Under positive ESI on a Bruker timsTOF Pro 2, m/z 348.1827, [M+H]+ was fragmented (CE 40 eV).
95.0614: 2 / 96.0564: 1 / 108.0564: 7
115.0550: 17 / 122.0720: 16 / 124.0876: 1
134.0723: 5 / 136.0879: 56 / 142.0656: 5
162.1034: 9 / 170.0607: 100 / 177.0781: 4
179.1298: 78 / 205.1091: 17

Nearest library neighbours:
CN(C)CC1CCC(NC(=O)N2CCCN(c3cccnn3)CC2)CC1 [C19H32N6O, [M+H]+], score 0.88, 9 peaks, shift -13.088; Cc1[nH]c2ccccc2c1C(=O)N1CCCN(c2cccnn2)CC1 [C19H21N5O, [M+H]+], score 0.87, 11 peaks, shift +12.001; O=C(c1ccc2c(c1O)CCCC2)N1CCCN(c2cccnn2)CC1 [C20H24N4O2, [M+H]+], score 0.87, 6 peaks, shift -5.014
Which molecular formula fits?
C20H21N5O
Elemental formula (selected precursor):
C20H22N5O+
Identity:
1-(5-phenyl-1H-pyrrole-2-carbonyl)-4-(pyridazin-3-yl)-1,4-diazepane
Molecular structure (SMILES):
O=C(c1ccc(-c2ccccc2)[nH]1)N1CCCN(c2cccnn2)CC1
